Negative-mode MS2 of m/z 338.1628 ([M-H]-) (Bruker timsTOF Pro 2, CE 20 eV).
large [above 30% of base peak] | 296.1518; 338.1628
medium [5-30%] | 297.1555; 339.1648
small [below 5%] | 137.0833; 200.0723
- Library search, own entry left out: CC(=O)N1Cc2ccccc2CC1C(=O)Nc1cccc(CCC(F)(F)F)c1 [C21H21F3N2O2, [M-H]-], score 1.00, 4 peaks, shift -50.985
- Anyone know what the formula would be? C18H21N5O2
- What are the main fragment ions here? 296.1518 C16H18N5O-
- Parent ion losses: C2H2O (ketene) to 296.1518
- SMILES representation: CC(=O)N1Cc2ccccc2CC1C(=O)Nc1nnc(C)n1C1CC1
